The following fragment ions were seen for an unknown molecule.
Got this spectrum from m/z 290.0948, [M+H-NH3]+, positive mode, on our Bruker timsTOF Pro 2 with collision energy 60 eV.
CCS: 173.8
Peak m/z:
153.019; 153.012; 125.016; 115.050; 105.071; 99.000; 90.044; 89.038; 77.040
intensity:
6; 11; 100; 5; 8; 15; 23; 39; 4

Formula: C16H19ClN2O2
Smiles: Cc1cc(Cl)cc(C(=O)N2CC3CCCC3C2C(N)=O)c1
